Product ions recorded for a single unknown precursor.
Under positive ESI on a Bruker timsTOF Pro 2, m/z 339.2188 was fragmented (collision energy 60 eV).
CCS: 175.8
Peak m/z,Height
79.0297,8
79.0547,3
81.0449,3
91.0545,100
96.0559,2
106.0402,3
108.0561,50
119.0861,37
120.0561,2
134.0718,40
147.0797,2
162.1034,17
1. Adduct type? [M+H]+
2. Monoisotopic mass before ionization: 338.2107
3. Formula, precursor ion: C20H27N4O+
4. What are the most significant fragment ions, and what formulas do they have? 134.0718 C7H8N3+, 119.0861 C9H11+, 108.0561 C5H6N3+
5. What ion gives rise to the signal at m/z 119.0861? C9H11+
6. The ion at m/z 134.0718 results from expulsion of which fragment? C13H19NO
7. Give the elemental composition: C20H26N4O
8. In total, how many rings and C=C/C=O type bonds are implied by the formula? 10
9. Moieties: amide; aniline nitrogen; benzene ring; piperidine; pyrimidine
10. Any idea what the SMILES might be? CC(C)(CC(=O)NC1CCN(c2ncccn2)CC1)c1ccccc1
